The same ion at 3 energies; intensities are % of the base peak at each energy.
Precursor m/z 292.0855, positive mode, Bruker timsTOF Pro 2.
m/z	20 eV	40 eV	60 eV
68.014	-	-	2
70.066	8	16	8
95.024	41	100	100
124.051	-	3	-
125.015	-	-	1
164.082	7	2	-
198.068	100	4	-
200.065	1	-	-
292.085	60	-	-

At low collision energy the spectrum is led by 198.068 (C10H13ClNO+); at high energy, 95.024 (C4H3N2O+) takes over.
{"adduct": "[M+H]+", "formula": "C14H14ClN3O2", "smiles": "O=C(c1cn[nH]c1)N1CCC(Oc2cccc(Cl)c2)C1"}
